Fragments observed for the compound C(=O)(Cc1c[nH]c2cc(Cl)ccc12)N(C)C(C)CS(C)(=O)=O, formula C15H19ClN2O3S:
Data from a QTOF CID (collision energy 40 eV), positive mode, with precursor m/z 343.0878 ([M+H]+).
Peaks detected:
minor, below 5%: 72.081 [C4H10N+], 128.050 [C9H6N+]
intermediate, 5-30%: 95.016 [C2H7O2S+]
dominant, above 30% of base peak: 152.075 [C5H14NO2S+], 164.027 [C9H7ClN+]
CCS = 177.4
